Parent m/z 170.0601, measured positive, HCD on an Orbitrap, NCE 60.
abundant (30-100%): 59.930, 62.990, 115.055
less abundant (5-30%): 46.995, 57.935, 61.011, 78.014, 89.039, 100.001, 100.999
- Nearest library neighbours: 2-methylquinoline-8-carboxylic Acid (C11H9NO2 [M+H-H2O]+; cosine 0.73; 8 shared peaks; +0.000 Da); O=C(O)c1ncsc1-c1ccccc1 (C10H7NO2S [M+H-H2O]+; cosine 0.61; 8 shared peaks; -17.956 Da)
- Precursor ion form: [M+H-H2O]+
- What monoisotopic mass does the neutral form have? 187.0633
- Formula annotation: C11H9NO2
- SMILES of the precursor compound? Cc1c(C(=O)O)cnc2ccccc12
